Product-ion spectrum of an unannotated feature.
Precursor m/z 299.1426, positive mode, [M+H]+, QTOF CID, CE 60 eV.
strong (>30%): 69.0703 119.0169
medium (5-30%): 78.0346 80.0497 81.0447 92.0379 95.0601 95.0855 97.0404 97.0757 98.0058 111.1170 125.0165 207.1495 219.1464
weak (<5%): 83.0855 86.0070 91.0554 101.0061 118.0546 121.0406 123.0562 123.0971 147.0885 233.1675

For [M+H]+ the neutral molecule weighs 299.1426 - 1.0073 = 298.1353.
Mass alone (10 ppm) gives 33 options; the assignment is C14H22N2O3S, error +0.7 ppm, RDBE 5.
Fragment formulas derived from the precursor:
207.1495 C12H19N2O+, loss of C2H4O2S
119.0169 C4H7O2S+, loss of C10H16N2O
111.1170 C8H15+, loss of C6H8N2O3S
95.0601 C5H7N2+, loss of C9H16O3S
69.0703 C5H9+, loss of C9H14N2O3S
Fragment-to-structure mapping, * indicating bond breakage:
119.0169 *C1CCS(=O)(=O)C1
111.1170 *C1CCC(C)(C)CC1
In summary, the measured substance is CC1(C)CCC(c2nc(C3CCS(=O)(=O)C3)no2)CC1, of composition C14H22N2O3S.
